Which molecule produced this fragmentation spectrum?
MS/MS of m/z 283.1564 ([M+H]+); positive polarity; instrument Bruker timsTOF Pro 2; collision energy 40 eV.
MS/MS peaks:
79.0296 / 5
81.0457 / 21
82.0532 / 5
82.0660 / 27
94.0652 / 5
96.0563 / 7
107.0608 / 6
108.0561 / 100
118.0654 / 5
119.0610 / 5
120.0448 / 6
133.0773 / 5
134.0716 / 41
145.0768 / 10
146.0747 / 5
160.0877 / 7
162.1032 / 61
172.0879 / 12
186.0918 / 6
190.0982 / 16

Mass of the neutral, [M+H]+ basis: 283.1564 - 1.0073 = 282.1491 Da
Accurate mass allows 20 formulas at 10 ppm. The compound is C16H18N4O (+3.8 ppm, 10 rings plus double bonds).
Explaining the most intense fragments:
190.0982 C10H12N3O+, loss of C6H7N
172.0879 C10H10N3+, loss of C6H9NO
162.1032 C9H12N3+, loss of C7H7NO
134.0716 C7H8N3+, loss of C9H11NO
108.0561 C5H6N3+, loss of C11H13NO
82.0660 C5H8N+, loss of C11H11N3O
81.0457 C4H5N2+, loss of C12H14N2O
Proposed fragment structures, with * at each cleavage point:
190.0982 *C(=O)C1CCN(c2cnccn2)CC1
162.1032 *C1CCN(c2cnccn2)CC1
82.0660 *C1CCN(*)CC1
81.0457 *c1cnccn1
The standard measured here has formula C16H18N4O and structure O=C(Nc1ccccc1)C1CCN(c2cnccn2)CC1.
